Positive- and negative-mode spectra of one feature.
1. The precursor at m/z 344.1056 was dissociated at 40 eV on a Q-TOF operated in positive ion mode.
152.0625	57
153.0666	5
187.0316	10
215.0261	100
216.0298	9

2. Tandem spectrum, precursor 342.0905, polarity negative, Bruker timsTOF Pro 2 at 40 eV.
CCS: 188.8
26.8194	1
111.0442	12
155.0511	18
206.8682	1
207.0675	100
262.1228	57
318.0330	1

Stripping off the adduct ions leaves 343.0983 from 344.1056 as [M+H]+, 343.0978 from 342.0905 as [M-H]-.
- Which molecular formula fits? C19H18ClNO3
- Which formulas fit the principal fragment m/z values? from the [M+H]+ precursor, 215.0261 C13H8ClO+, 187.0316 C12H8Cl+, 152.0625 C12H8+
- Canonical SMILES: c1(C(=O)NC(CC2CC2)C(=O)O)cc(-c2ccccc2)ccc1Cl
